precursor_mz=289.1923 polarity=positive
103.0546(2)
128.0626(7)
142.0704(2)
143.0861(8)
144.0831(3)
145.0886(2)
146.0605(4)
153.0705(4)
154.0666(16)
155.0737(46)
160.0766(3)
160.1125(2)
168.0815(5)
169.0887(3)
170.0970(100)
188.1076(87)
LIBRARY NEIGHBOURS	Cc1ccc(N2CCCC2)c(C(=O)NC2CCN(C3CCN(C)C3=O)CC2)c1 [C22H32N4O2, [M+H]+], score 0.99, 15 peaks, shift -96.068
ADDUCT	[M+H]+
CANDIDATE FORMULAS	C16H29ClO2 (-2.0 ppm), C17H24N2O2 (+4.3 ppm), C7H22F2N8O2 (+5.7 ppm), C14H25F5 (-9.1 ppm), C22H24 (-9.6 ppm); 13 CHNOPSFCl formulas within 10 ppm
FORMULA	C17H24N2O2
RDBE	7
GROUPS	amide, methoxy, aniline nitrogen, benzene ring, pyrrolidine
SMILES	C1CCN(c2ccc(C)cc2C(=O)N2CCC2COC)C1
NAME	1-{2-[2-(methoxymethyl)azetidine-1-carbonyl]-4-methylphenyl}pyrrolidine
INSTRUMENT	Bruker timsTOF Pro 2
COLLISION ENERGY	40 eV
